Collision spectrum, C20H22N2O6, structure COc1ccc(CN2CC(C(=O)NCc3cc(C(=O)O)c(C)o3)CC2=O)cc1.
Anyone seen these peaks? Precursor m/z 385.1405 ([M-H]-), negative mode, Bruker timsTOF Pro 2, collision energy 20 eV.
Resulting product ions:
98.0232   98, 110.0599   455, 190.0990   33, 230.0835   181, 247.1049   82, 279.1043   87, 340.1470   63, 341.1535   276, 385.1393   999
CCS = 198.5
